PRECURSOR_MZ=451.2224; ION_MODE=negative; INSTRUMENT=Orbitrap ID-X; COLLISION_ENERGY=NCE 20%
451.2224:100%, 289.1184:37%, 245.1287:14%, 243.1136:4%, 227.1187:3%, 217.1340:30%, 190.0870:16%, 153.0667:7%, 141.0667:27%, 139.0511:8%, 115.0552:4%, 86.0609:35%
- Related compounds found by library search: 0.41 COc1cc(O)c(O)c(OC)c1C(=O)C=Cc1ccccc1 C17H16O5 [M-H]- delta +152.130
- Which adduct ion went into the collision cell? [M-H]-
- What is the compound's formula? C26H32N2O5
- Which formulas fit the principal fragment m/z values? 289.1184 C15H17N2O4-; 245.1287 C14H17N2O2-; 217.1340 C13H17N2O-; 190.0870 C11H12NO2-; 153.0667 C7H9N2O2-; 141.0667 C6H9N2O2-; 139.0511 C6H7N2O2-; 86.0609 C4H8NO-
- Which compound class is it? Peptidomimetics / Peptoid-peptide hybrids
- Record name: Delapril
- SMILES: CCOC(=O)C(CCc1ccccc1)NC(C)C(=O)N(CC(=O)O)C1Cc2ccccc2C1
